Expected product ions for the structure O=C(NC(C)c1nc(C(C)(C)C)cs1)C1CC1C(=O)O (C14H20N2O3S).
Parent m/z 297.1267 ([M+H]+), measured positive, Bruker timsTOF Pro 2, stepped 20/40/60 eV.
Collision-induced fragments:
mz:
112.022, 113.024, 138.038, 152.054, 153.061, 168.085, 279.117, 297.127
relative abundance:
3, 5, 6, 28, 26, 100, 6, 40
label:
C5H6NS+, C5H5O3+, C7H8NS+, C8H10NS+, C8H11NS+, C9H14NS+, C14H19N2O2S+, C14H21N2O3S+
